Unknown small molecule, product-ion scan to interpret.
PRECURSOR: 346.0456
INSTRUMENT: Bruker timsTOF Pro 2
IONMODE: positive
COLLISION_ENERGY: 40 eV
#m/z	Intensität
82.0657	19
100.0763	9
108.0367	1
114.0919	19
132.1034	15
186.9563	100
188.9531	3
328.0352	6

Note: [M+H]+ assumed; M = 346.0456 - 1.0073 = 345.0383 Da.
The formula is C14H17BrFNO3 (+2.1 ppm, RDBE 6).
Observed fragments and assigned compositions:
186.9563 C7H5BrF+, loss of C7H13NO3
132.1034 C6H14NO2+, loss of C8H4BrFO
114.0919 C6H12NO+, loss of C8H6BrFO2
100.0763 C5H10NO+, loss of C9H8BrFO2
82.0657 C5H8N+, loss of C9H10BrFO3
Suggested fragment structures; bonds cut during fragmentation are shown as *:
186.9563 *Cc1cc(F)ccc1Br
132.1034 *N1CC(OC)CC1CO
114.0919 *CC1CC(OC)CN1*
What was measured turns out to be COC1CC(CO)N(C(=O)Cc2cc(F)ccc2Br)C1, i.e. C14H17BrFNO3.
